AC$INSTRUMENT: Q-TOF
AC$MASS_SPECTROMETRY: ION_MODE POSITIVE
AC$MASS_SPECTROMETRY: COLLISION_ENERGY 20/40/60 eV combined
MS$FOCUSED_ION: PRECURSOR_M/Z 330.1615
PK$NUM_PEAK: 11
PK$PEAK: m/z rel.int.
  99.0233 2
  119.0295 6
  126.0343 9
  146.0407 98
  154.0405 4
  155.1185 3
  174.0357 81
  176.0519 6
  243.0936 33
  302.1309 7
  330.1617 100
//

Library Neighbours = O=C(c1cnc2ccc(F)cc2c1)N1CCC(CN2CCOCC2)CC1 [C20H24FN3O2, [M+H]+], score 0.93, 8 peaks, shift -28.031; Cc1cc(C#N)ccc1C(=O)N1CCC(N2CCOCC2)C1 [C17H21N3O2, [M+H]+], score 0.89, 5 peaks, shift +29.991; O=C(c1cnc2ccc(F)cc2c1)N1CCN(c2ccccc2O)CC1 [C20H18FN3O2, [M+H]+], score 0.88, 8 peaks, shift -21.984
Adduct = [M+H]+
Neutral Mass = 329.1540
Formula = C18H20FN3O2
Neutral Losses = C2H4 (ethylene) to 302.1309, C4H9NO (morpholine) to 243.0936
Smiles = O=C(c1cnc2ccc(F)cc2c1)N1CCC(N2CCOCC2)C1
